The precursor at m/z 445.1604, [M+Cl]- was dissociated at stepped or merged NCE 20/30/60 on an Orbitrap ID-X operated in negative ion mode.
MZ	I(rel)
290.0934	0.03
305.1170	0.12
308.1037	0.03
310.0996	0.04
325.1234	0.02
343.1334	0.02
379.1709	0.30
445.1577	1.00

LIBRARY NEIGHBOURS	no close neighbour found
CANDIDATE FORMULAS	C13H30F3N4O5P (+1.0 ppm), C19H31N4O2PS (+1.1 ppm), C22H28F2O5 (+1.3 ppm), C15H26ClF3N8 (-2.7 ppm), C15H31ClF4N4S (+3.9 ppm); 55 CHNOPSFCl formulas within 5 ppm
FORMULA	C22H28F2O5
RDBE	8
CLASS	Hydroxysteroids
SMILES	CC1CC2C3CC(F)C4=CC(=O)C=CC4(C)C3(F)C(O)CC2(C)C1(O)C(=O)CO
